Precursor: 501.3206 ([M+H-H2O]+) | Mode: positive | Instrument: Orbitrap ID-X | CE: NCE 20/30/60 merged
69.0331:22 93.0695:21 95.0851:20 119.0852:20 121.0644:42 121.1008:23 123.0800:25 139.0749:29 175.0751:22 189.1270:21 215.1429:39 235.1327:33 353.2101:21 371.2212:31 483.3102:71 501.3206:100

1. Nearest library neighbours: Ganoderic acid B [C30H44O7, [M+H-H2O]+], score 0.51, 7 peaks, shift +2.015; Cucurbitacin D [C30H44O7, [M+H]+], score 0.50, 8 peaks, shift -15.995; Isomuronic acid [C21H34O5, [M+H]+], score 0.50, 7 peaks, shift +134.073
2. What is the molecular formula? C30H46O7
3. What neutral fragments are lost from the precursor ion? H2O (water) to 483.3102
4. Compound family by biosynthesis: Terpenoids; Triterpenoids
5. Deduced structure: CC(CC(=O)CC(C)C1CC(O)C2(C)C3=C(C(=O)CC12C)C1(C)CCC(O)C(C)(C)C1CC3O)C(=O)O
6. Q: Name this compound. Ganoderic Acid C2
7. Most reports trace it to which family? Ganodermataceae
